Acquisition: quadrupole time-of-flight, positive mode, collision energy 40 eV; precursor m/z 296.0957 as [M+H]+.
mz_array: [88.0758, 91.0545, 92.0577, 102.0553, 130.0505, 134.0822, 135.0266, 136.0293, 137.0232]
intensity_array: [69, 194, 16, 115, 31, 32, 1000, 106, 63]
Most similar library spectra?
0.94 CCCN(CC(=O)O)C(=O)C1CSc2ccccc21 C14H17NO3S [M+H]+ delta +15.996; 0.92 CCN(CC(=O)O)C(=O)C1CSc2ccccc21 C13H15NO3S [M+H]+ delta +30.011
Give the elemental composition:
C14H17NO4S
Annotate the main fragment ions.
137.0232 C7H5O3+; 135.0266 C8H7S+; 102.0553 C4H8NO2+; 91.0545 C7H7+; 88.0758 C4H10NO+
Peaks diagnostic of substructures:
91.0545 = benzyl/tropylium
Structure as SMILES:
c1ccc2c(c1)C(C(=O)N(CCOC)CC(=O)O)CS2
Compound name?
2-[1-(2,3-dihydro-1-benzothiophen-3-yl)-N-(2-methoxyethyl)formamido]acetic acid
